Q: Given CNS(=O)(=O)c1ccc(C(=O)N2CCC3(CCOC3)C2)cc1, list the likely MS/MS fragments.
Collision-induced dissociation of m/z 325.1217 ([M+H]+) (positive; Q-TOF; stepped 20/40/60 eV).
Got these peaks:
+++ (> 30 %): 325.123; 198.023; 134.061. ++ (5–30 %): 121.029; 106.066. + (≤ 5 %): 77.040; 79.055; 93.034.
Ion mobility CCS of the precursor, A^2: 182.3
